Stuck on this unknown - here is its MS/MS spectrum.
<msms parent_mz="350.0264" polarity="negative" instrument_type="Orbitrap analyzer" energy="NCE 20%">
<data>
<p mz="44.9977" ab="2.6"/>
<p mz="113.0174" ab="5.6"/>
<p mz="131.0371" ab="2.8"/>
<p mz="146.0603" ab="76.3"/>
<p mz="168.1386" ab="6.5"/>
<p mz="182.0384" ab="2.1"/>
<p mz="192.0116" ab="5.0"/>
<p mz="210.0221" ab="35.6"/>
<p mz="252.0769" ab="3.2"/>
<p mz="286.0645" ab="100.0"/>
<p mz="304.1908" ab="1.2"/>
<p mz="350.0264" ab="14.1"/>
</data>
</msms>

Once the [M-H]- adduct is accounted for, M = 350.0264 + 1.0073 = 351.0337 Da.
57 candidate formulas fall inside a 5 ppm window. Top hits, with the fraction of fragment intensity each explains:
C12H15FNO6PS -1.4 ppm, 93%
C13H15ClFNO5S -1.9 ppm, 95%
C14H13N3O4S2 -3.1 ppm, 97%
C8H12F3N3O7S -3.2 ppm, 63%
Rather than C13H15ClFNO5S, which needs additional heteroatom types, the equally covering C14H13N3O4S2 is selected (-3.1 ppm, RDBE 10).
Candidate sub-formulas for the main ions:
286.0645 C14H12N3O2S-, loss of sulfur dioxide (O2S)
210.0221 C9H8NO3S-, loss of C5H4N2OS
146.0603 C9H8NO-, loss of C5H4N2O3S2
113.0174 C4H5N2S-, loss of C10H7NO4S
Observed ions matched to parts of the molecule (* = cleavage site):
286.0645 *c1ccccc1C(O)=C(C(=O)Nc1ncc(C)s1)N(*)C
210.0221 *C1=C(O)c2ccccc2S(=O)(=O)N1C
113.0174 *Nc1ncc(C)s1
These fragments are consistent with meloxicam, C14H13N3O4S2 (N1(C)C(C(=O)Nc2ncc(C)s2)=C(O)c2ccccc2S1(=O)=O).
What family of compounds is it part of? Benzothiazines
